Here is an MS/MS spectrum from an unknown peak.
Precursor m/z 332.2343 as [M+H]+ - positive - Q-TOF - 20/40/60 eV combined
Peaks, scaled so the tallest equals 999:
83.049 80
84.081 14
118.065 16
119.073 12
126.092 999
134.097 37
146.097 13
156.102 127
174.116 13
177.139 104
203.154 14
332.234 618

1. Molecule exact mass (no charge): 331.2260
2. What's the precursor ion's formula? C19H30N3O2+
3. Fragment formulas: 177.139 C11H17N2+; 156.102 C8H14NO2+; 134.097 C9H12N+; 126.092 C7H12NO+; 83.049 C5H7O+
4. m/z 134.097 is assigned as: C9H12N+
5. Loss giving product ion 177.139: C8H13NO2
6. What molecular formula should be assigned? C19H29N3O2
7. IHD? 7
8. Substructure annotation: amide, tertiary amine, aniline nitrogen, benzene ring, piperazine
9. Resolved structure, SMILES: CCC1(C(=O)NCCN2CCN(c3cccc(C)c3)CC2)COC1
